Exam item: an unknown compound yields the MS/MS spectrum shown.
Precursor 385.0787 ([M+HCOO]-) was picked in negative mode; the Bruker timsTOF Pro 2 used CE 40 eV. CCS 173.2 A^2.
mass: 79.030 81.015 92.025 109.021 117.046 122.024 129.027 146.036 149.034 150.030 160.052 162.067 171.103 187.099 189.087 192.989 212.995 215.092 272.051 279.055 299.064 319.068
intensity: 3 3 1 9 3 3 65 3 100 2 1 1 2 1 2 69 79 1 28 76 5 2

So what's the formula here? C11H15F3N4O3S
Translate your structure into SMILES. CCC1C(=O)NCCN1S(=O)(=O)c1cnn(CC(F)(F)F)c1
